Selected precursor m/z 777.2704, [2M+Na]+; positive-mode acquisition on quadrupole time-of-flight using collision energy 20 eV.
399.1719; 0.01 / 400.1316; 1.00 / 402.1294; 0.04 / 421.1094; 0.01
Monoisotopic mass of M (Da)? 377.1409
Predicted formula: C18H23N3O4S
